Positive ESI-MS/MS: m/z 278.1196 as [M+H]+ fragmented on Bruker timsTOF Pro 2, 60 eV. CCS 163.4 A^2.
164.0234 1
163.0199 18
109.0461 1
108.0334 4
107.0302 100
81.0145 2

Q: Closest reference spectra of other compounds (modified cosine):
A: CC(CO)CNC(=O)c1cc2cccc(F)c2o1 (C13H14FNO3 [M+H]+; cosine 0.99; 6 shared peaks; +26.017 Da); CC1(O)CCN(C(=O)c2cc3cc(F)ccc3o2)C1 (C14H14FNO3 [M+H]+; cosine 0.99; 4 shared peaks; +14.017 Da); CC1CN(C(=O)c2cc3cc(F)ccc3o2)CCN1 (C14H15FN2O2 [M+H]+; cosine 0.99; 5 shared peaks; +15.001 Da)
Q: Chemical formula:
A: C15H16FNO3
Q: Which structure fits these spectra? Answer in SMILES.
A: o1c(C(=O)NCC2(OC)CCC2)cc2cc(F)ccc12
